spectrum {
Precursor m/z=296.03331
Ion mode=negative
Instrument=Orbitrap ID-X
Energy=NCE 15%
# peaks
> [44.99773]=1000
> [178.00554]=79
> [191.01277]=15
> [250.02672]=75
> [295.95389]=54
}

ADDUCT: [M+HCOO]-
NEUTRAL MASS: 251.0349
FORMULA: C12H10ClNO3
GROUPS: carboxylic acid; benzene ring; pyridine; aryl chloride
SMILES: CCn1cc(C(=O)O)c(=O)c2cc(Cl)ccc21
